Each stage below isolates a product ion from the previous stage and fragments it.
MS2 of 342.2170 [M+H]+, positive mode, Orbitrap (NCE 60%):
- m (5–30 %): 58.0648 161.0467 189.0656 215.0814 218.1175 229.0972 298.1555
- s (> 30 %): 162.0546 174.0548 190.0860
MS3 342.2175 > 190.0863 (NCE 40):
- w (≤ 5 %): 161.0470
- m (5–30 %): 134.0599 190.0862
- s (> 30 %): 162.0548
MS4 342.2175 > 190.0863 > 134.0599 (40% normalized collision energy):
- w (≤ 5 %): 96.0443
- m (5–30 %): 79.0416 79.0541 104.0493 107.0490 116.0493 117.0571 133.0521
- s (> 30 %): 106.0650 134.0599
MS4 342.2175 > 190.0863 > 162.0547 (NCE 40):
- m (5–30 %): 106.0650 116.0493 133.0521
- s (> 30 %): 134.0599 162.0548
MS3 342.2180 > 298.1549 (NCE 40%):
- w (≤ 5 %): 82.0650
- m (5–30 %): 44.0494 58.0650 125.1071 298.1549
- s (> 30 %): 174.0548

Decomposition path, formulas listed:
C20H28N3O2+ -(C9H16N2)-> C11H12NO2+ -(C3H4O)-> C8H8NO+
C20H28N3O2+ -(C9H16N2)-> C11H12NO2+ -(C2H4)-> C9H8NO2+
C20H28N3O2+ -(C3H8)-> C17H20N3O2+
1. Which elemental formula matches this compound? C20H27N3O2
2. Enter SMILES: CCOc1cc2nccc(N3CC4CN(C)CC4C3)c2cc1OCC
3. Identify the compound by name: 4-[(3aR,6aS)-5-methyl-octahydropyrrolo[3,4-c]pyrrol-2-yl]-6,7-diethoxyquinoline
